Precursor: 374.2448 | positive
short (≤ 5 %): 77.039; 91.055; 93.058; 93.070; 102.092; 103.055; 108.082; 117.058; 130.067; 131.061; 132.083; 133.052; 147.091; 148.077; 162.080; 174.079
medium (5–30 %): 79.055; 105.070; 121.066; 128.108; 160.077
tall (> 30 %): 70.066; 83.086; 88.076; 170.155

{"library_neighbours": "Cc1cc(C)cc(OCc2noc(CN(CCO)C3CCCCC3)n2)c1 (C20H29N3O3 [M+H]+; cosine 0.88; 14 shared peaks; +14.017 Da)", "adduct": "[M+H]+", "formula": "C21H31N3O3", "smiles": "Cc1cc(C)cc(OCc2noc(CN(CC(C)O)C3CCCCC3)n2)c1", "name": "1-[cyclohexyl({3-[(3,5-dimethylphenoxy)methyl]-1,2,4-oxadiazol-5-yl}methyl)amino]propan-2-ol", "instrument": "Bruker timsTOF Pro 2", "collision_energy": "60 eV", "ccs": "189.4"}
